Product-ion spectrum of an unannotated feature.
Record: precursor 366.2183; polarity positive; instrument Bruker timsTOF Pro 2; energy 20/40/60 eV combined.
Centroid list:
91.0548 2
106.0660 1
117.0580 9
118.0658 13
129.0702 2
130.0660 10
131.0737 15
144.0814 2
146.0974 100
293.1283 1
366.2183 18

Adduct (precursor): [M+H]+
Elemental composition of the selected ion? C22H28N3O2+
Assign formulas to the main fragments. 146.0974 C10H12N+; 131.0737 C9H9N+; 118.0658 C8H8N+
Neutral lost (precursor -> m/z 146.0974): C12H16N2O2
Predicted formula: C22H27N3O2
SMILES: CCN(CC)C(=O)c1cccc(NC(=O)CN2c3ccccc3CC2C)c1
